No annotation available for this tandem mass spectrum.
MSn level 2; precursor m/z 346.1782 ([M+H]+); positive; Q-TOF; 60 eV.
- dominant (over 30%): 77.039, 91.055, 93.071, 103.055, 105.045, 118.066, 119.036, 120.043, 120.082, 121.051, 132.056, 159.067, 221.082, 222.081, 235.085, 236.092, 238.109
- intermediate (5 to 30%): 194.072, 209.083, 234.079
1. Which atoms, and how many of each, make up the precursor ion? C19H20N7+
2. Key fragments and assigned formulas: 235.085 C13H9N5+, 221.082 C13H9N4+, 103.055 C8H7+
3. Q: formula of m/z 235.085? C13H9N5+
4. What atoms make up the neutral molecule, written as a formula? C19H19N7
5. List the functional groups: aniline nitrogen; benzene ring; imidazole; pyrimidine
6. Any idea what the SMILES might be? c1ccc(Cn2ccnc2)c(CNc2ncnc3c2ncn3C2CC2)c1
